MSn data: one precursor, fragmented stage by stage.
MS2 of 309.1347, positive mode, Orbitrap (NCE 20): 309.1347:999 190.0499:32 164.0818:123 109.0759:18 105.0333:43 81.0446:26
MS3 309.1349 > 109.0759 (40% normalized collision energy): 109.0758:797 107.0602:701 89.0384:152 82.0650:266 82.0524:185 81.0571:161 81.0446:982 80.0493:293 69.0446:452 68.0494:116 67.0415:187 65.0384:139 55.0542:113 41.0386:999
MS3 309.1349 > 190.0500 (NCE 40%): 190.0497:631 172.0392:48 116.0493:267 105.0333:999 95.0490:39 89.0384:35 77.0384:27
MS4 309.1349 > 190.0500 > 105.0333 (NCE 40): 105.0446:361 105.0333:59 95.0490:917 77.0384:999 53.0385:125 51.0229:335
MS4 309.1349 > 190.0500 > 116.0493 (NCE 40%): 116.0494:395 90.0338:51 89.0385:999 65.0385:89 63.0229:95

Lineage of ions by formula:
C17H17N4O2+ -(C11H8N2O2)-> C6H9N2+
Q: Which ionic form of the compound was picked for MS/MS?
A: [M+H]+
Q: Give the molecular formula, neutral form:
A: C17H16N4O2
Q: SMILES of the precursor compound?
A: O=C(c1cc(-c2ccccc2)on1)N1CC(Cn2ccnc2)C1
Q: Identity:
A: 3-{3-[(1H-imidazol-1-yl)methyl]azetidine-1-carbonyl}-5-phenyl-1,2-oxazole
